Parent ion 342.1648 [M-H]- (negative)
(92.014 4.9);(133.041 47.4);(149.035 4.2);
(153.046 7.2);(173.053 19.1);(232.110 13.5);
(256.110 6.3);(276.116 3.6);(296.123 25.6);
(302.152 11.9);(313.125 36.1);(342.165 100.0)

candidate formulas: C16H23F2N3O3 (+3.9 ppm), C11H21F4N7O (-6.7 ppm), C15H31ClFNO2S (-8.0 ppm), C13H25ClF3N5 (-8.7 ppm); 43 CHNOPSFCl formulas within 10 ppm
formula: C16H23F2N3O3
neutral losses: C2H6O (ethanol) to 296.123
rdbe: 6
smiles: CCON1CCC(CC(=O)Nc2cccc(OCC(F)F)n2)CC1
name: N-[6-(2,2-difluoroethoxy)pyridin-2-yl]-2-(1-ethoxypiperidin-4-yl)acetamide
instrument: Bruker timsTOF Pro 2
collision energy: 20/40/60 eV combined
ccs: 188.7
